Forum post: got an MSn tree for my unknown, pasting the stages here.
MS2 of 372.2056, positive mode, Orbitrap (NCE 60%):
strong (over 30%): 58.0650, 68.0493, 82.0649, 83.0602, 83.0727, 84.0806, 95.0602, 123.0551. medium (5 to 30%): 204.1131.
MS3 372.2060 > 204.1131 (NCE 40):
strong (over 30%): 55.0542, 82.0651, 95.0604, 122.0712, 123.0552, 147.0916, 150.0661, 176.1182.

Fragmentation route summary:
C16H30N5O3S+ -(C5H16N2O2S)-> C11H14N3O+
ADDUCT	[M+H]+
FORMULA	C16H29N5O3S
SMILES	CCN(C1CCN(C(=O)C(c2cncn2C)N(C)C)CC1)S(C)(=O)=O
